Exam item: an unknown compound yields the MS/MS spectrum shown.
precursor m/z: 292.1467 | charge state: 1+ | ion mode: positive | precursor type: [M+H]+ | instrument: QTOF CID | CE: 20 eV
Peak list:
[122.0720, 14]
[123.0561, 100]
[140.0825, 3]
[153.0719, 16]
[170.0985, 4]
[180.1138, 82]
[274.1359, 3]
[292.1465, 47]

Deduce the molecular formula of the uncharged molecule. C15H18FN3O2
Which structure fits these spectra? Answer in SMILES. CCc1cc(C(=O)NC(C)COc2ccc(F)cc2)[nH]n1
Name: 3-ethyl-N-[1-(4-fluorophenoxy)propan-2-yl]-1H-pyrazole-5-carboxamide
